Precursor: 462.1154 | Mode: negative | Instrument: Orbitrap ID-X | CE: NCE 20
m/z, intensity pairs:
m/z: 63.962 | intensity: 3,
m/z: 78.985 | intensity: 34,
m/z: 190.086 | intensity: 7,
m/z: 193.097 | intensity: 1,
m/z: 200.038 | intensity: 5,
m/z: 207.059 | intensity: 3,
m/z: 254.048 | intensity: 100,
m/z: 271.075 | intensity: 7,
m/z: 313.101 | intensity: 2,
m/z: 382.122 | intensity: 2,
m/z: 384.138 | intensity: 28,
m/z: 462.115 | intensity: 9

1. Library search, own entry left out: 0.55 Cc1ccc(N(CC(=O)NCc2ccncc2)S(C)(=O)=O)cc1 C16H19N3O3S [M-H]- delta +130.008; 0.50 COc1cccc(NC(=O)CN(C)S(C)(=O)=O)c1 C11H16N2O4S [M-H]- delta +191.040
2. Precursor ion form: [M-H]-
3. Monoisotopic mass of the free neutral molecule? 463.1236
4. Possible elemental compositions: C16H23ClF5N5OS (-1.1 ppm), C20H20F2N5O4P (+1.3 ppm), C14H22FN9O4S2 (+1.4 ppm), C21H25N3O5S2 (-1.9 ppm), C15H20F6N5O3P (+4.1 ppm); 149 CHNOPSFCl formulas within 5 ppm
5. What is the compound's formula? C21H25N3O5S2
6. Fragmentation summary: 384.138 C20H22N3O3S-, 254.048 C11H12NO4S-, 78.985 CH3O2S-
7. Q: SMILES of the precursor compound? COc1ccc(N(C(C)C(=O)NN=Cc2ccc(OC3CSC3)cc2)S(C)(=O)=O)cc1
